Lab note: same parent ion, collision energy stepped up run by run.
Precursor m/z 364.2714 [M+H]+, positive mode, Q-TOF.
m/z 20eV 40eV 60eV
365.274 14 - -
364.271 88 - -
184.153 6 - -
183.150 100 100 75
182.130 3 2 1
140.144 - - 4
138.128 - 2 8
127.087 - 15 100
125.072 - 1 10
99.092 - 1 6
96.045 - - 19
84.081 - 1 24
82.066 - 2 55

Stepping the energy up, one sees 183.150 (C10H19N2O+) lose its lead to 127.087 (C6H11N2O+).
Write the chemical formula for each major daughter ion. 183.150 C10H19N2O+, 127.087 C6H11N2O+, 96.045 C5H6NO+, 84.081 C5H10N+, 82.066 C5H8N+
Empirical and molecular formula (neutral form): C19H33N5O2
Q: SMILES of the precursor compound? N1(C(=O)NCC2CCN(CC(C)C)C2)CCN(Cc2cc(C)no2)CC1
